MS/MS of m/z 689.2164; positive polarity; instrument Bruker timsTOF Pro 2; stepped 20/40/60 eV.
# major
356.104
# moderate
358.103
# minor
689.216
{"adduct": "[2M+Na]+", "neutral_mass": "333.1147", "formula": "C16H19N3O3S"}
